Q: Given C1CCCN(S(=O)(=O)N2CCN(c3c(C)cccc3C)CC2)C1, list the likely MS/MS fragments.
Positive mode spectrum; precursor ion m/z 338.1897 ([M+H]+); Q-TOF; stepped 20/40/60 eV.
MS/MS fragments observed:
mz,intensity
105.0705,4
132.0812,6
133.0886,4
146.0965,2
148.1127,100
160.1120,2
189.1388,8
190.1458,6
338.1903,55
Collision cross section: 176.8
